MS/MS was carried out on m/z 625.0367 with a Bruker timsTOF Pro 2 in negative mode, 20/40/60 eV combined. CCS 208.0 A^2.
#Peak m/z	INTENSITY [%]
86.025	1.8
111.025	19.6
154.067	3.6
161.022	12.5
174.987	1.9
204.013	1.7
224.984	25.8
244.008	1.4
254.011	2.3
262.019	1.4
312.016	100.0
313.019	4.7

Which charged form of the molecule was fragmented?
[2M-H]-
What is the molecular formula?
C10H10F3NO5S
What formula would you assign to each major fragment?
111.025 C6H4FO-
Proposed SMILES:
CN(CC(=O)O)S(=O)(=O)c1cc(F)ccc1OC(F)F
